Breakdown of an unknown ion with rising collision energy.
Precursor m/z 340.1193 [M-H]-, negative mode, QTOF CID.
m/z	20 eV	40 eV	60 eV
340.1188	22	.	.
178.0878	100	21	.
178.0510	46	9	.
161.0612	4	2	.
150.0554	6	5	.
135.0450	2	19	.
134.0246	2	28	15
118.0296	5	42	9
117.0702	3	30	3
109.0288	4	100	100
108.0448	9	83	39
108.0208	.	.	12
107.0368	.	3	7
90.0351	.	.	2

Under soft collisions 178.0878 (C10H12NO2-) leads; under hard collisions 109.0288 (C6H5O2-) leads.
Formula	C19H19NO5
Smiles	Cc1cccc(C(CC(=O)O)NC(=O)C2COc3ccccc3O2)c1
